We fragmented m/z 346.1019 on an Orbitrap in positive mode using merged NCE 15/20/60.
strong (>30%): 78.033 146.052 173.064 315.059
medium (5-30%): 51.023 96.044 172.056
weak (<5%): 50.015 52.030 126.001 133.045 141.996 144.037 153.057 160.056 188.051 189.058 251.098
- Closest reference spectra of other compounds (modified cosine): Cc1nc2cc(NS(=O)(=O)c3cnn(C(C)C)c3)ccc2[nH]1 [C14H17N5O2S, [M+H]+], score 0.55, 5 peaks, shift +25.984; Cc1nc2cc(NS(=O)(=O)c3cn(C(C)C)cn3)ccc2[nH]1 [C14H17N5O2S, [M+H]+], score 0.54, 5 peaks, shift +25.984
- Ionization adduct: [M+H]+
- Neutral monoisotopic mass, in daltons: 345.0947
- Neutral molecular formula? C17H16FN3O2S
- Write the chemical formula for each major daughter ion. 315.059 C16H12FN2O2S+, 172.056 C11H7FN+, 78.033 C5H4N+
- Superclass/class: Organoheterocyclic compounds > Pyrroles > Substituted pyrroles
- What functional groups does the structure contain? secondary amine, benzene ring, pyridine, aryl fluoride
- Structure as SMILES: CNCc1cc(-c2ccccc2F)n(S(=O)(=O)c2cccnc2)c1
- Common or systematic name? Vonoprazan
